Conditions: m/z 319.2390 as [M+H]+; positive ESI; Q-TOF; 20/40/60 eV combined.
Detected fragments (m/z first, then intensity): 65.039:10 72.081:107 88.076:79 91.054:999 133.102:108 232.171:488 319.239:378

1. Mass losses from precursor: C4H9NO (morpholine) to 232.171
2. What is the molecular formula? C19H30N2O2
3. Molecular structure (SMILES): CCCC(C(=O)NCC(C)(C)N1CCOCC1)c1ccccc1
